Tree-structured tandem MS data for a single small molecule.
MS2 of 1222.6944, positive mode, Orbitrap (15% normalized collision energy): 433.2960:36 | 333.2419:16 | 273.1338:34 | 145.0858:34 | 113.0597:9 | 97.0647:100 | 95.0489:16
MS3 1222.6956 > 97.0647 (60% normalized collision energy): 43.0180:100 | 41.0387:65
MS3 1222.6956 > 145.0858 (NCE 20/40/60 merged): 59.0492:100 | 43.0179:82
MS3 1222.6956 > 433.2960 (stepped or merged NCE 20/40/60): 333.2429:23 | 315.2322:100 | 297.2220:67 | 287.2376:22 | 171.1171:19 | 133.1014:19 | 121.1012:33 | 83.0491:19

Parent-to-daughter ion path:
C60H104NO24+ -(C54H95NO23)-> C6H9O+
C60H104NO24+ -(C34H63NO19)-> C26H41O5+
Determine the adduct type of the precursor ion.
[M+NH4]+
Formula:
C60H100O24
Candidate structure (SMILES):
O(C)C1CC(OC2C(C)OC(OC3CCC4(C)C(CCC5C4C(O)C(O)C4(C)C(C(C)OC(=O)C(C)=CC)CCC54O)C3)CC2OC)OC(C)C1OC1CC(OC)C(OC2OC(C)C(OC3OC(CO)C(O)C(O)C3O)C(OC)C2O)C(C)O1
